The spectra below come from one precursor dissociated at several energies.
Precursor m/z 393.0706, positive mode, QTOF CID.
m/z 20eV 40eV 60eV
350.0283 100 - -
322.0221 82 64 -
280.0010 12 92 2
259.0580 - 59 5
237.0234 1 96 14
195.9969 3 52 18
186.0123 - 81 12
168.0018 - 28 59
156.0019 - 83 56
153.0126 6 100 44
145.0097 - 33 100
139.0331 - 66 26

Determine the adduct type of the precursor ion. [M+H]+
Fragment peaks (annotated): 350.0283 C14H10ClFN5OS+
Which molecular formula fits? C16H14ClFN6OS
Structure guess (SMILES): CN1CCc2nc(NC(=O)c3cn(-c4cccc(Cl)c4F)nn3)sc2C1
